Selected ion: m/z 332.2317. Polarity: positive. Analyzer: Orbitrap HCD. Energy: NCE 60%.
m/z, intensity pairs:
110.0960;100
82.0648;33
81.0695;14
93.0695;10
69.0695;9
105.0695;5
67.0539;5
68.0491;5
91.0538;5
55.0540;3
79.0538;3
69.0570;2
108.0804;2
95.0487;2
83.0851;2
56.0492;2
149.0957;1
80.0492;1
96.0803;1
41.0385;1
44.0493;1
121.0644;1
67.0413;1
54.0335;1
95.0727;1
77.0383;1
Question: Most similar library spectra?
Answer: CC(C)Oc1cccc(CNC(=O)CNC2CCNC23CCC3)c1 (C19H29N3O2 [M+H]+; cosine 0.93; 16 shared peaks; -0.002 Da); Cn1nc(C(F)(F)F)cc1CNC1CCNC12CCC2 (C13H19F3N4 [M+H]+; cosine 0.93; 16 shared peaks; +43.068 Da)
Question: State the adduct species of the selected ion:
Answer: [M+H]+
Question: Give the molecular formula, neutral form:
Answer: C19H29N3O2
Question: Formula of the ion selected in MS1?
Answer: C19H30N3O2+
Question: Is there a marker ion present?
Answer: 91.0538 = benzyl/tropylium
Question: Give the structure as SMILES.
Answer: N(Cc1ccc(COCC)cc1)C(=O)CNC1CCNC12CCC2
